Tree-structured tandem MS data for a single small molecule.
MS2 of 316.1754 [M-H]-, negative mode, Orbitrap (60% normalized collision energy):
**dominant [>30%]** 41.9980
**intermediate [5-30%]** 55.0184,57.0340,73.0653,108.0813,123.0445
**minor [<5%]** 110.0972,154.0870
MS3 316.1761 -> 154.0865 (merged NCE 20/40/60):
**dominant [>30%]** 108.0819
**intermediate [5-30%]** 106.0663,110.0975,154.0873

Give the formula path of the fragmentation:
C15H26NO6- -(C7H14O4)-> C8H12NO2-
Question: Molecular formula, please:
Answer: C15H27NO6
Question: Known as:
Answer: Monomethyl auristatin E intermediate-2
Question: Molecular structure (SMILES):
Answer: O=C(OC(C)(C)C)N1CCCC1C(OCOC)C(C)C(=O)O
